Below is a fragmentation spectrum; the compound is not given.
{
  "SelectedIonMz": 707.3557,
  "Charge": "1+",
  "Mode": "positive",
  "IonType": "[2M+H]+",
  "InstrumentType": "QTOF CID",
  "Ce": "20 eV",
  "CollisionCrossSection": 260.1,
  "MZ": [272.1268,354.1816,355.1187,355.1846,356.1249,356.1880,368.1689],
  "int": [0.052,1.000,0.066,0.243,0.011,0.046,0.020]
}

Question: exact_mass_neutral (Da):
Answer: 353.1739
Question: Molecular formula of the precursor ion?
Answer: C40H47N6O6+
Question: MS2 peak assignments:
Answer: 354.1816 C20H24N3O3+, 272.1268 C16H18NO3+
Question: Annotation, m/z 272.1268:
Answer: C16H18NO3+
Question: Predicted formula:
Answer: C20H23N3O3
Question: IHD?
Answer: 11
Question: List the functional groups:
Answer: amide; benzene ring; furan; pyrazole
Question: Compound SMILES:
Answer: CN(Cc1cnn(C)c1)C(=O)COc1ccc2oc3c(c2c1)CCCC3
